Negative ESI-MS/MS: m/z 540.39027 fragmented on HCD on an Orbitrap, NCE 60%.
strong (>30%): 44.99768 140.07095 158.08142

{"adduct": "[M+HCOO]-", "formula": "C29H53NO5", "class": "Amino acids, peptides, and analogues", "smiles": "CCCCCCCCCCCC(CC1OC(=O)C1CCCCCC)OC(=O)C(CC(C)C)NC=O", "name": "orlistat"}
